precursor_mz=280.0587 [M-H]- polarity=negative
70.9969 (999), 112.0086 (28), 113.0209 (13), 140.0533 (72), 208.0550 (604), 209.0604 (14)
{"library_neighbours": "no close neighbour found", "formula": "C12H15N3OS2", "fragments": "140.0533 C7H10NS-", "smiles": "s1c(C(C)C)nc(C)c1C(=O)Nc1ncc(C)s1", "instrument": "Bruker timsTOF Pro 2", "collision_energy": "40 eV", "ccs": "170.2"}
